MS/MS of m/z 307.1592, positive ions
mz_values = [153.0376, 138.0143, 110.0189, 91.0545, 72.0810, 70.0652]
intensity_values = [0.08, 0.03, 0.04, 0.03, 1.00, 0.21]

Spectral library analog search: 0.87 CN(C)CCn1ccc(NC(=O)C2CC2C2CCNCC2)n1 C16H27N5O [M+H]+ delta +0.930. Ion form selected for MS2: [M+H]+. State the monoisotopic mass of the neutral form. 306.1514. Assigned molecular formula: C15H22N4OS. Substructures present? amide, tertiary amine, thiophene, pyrazole. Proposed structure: c1(C)cc(C(=O)Nc2cnn(CCN(C)C)c2)sc1CC. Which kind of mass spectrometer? Bruker timsTOF Pro 2. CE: 60 eV. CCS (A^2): 185.6.
